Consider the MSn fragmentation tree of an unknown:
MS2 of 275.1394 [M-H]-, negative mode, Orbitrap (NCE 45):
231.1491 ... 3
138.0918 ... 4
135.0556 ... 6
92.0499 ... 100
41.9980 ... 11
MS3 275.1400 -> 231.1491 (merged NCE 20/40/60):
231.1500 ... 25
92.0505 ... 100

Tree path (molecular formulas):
C15H19N2O3- -(CO2)-> C14H19N2O-
Question: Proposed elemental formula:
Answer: C15H20N2O3
Question: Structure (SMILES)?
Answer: Cc1cc(C(=O)N2CCC(CCC(=O)O)CC2)ccn1
